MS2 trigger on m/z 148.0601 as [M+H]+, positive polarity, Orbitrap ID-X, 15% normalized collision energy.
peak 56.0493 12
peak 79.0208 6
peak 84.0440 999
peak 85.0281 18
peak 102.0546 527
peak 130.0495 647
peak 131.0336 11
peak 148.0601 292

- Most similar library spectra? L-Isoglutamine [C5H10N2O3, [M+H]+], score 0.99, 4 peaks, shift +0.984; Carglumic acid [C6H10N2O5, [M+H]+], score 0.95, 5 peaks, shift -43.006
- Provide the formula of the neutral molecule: C5H9NO4
- Class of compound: Organic acids and derivatives > Carboxylic acids and derivatives > Amino acids, peptides, and analogues
- Which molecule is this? L-glutamic acid
- Suggested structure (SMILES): C(=O)(O)C(N)CCC(=O)O
- What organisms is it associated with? Caenorhabditis elegans, Pisum sativum and 23 more
